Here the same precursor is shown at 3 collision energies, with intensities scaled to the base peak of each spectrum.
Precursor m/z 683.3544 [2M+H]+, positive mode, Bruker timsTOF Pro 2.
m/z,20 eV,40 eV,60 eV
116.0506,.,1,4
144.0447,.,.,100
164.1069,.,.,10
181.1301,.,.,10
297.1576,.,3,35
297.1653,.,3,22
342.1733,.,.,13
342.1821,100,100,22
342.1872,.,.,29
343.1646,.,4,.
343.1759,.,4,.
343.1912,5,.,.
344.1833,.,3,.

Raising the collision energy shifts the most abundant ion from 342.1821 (C19H24N3O3+) to 144.0447 (C9H6NO+).
- Main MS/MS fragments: 342.1821 C19H24N3O3+, 164.1069 C10H14NO+, 144.0447 C9H6NO+
- What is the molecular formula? C19H23N3O3
- SMILES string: Cc1cc(C#N)ccc1C(=O)N1CCC(C2CCC(C(N)=O)O2)CC1
